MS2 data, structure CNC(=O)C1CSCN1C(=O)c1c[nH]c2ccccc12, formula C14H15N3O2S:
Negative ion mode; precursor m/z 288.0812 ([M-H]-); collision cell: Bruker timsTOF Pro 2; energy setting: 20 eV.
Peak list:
99.0566:10 111.0569:3 116.0507:100 125.0359:38 132.0121:3 145.0445:29 242.0933:17 288.0816:58
